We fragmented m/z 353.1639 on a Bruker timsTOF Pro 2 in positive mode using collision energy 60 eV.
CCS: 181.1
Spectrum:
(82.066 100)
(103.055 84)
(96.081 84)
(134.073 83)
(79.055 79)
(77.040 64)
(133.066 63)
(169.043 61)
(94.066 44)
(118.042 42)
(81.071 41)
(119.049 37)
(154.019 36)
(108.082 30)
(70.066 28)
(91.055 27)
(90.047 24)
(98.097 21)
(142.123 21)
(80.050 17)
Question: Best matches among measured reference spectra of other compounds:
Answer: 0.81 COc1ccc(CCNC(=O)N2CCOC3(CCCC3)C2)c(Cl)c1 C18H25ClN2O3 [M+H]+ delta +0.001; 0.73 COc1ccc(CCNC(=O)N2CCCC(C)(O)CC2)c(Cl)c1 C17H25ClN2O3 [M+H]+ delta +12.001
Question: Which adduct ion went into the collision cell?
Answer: [M+H]+
Question: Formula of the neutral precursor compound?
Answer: C18H25ClN2O3
Question: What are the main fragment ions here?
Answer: 103.055 C8H7+, 96.081 C6H10N+, 82.066 C5H8N+
Question: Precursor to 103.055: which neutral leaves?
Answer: C10H19ClN2O3
Question: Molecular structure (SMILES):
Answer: COc1ccc(CCNC(=O)N2CCOC(C)(C3CC3)C2)c(Cl)c1
